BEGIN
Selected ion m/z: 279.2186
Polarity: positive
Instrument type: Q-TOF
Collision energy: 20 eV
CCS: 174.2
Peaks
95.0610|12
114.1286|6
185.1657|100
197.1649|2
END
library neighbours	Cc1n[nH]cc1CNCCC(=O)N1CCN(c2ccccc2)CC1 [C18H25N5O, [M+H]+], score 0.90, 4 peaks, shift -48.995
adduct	[M+H]+
candidate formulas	C12H27FN4O2 (-1.7 ppm), C15H26N4O (+2.4 ppm), C14H31ClN2O (-4.2 ppm), C14H30O5 (+7.2 ppm), C8H23FN10 (+7.9 ppm); 7 CHNOPSFCl formulas within 10 ppm
formula	C15H26N4O
fragments	185.1657 C10H21N2O+; 114.1286 C7H16N+; 95.0610 C5H7N2+
smiles	Cc1n[nH]cc1CN(C)CC(=O)NCC1CCCCC1
